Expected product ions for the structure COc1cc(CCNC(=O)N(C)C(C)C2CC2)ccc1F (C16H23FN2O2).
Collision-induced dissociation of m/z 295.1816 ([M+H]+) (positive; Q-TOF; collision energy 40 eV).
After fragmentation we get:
+++ (> 30 %)	153.072 100.113 138.048
++ (5–30 %)	103.055 71.074 121.045 69.071
+ (≤ 5 %)	109.046 123.061 105.071 133.065 77.040
Collision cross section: 167.9
